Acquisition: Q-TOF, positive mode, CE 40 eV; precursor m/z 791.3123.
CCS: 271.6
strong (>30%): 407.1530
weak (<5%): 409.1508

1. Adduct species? [2M+Na]+
2. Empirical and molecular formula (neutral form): C20H24N4O2S
3. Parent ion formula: C40H48N8NaO4S2+
